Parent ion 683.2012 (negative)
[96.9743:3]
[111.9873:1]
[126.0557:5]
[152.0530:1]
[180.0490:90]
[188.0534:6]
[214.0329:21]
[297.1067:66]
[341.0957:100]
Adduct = [2M-H]-
Neutral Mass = 342.1038
Formula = C18H18N2O3S
Smiles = Cc1ccc(-c2nc(CC(=O)N3CC4C(C3)C4C(=O)O)cs2)cc1
Instrument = Bruker timsTOF Pro 2
Collision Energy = 60 eV
Ccs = 252.3
